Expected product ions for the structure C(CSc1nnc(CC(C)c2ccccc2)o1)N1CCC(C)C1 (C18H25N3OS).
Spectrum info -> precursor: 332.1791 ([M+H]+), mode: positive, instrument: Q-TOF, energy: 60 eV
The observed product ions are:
# m/z|Intensität|Zuordnung
67.0547|118|C5H7+
69.0703|100|C5H9+
70.0657|27|C4H8N+
73.9700|58|
77.0387|23|C6H5+
82.0656|21|C5H8N+
83.0863|39|C6H11+
84.0811|93|C5H10N+
91.0546|24|C7H7+
93.0711|27|C7H9+
95.0858|79|C7H11+
96.0814|40|C6H10N+
98.0966|44|C6H12N+
102.0013|488|
103.9976|30|
110.0968|54|C7H12N+
112.1126|999|C7H14N+
116.0491|23|
